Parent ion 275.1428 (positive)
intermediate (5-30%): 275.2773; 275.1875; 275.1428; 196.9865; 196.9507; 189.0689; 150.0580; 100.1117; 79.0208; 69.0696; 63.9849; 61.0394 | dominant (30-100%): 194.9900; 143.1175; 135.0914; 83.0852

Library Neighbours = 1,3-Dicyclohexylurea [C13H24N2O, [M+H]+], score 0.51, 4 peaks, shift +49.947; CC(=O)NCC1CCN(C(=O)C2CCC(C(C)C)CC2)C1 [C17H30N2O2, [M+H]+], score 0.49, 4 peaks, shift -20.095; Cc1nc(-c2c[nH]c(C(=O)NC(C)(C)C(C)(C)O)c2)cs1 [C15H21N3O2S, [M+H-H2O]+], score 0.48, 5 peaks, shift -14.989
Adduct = [M+H]+
Formula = C12H22N2O3S
Fragments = 143.1175 C7H15N2O+, 83.0852 C6H11+, 69.0696 C5H9+
Smiles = O=C(NCC1CCCC1)NS(=O)(=O)C1CCCC1
Name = 1-(cyclopentanesulfonyl)-3-(cyclopentylmethyl)urea
Instrument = Orbitrap ID-X
Collision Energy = NCE 20%
